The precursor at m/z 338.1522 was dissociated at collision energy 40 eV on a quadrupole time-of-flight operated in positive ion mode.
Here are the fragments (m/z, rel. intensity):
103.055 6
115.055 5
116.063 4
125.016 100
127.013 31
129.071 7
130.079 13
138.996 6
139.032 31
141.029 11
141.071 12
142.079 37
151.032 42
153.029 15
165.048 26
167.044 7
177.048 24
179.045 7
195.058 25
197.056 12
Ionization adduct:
[M+H]+
Which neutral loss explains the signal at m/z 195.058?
C7H13NO2
Formula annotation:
C18H24ClNO3
Which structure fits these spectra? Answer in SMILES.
CC(NC(=O)C1(c2ccccc2Cl)CCOCC1)C1CCCO1
